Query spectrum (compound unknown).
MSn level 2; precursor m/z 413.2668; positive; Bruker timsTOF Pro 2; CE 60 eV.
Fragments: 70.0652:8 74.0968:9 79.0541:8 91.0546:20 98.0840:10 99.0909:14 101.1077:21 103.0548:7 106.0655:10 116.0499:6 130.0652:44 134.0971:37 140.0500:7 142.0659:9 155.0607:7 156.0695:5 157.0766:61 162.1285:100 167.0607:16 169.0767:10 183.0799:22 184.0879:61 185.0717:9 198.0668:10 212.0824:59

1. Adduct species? [M+H]+
2. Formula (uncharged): C22H32N6O2
3. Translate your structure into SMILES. CCN(CC)C(C(=O)Nc1cnn(CC(=O)N2CCN(C)CC2)c1)c1ccccc1
